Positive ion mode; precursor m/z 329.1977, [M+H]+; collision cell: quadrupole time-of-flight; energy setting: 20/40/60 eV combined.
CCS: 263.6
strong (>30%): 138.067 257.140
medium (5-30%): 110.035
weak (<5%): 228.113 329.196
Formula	C18H24N4O2
Smiles	CCn1nc(C)c(C(=O)N2CC(c3ccccc3)OCC2(C)C)n1
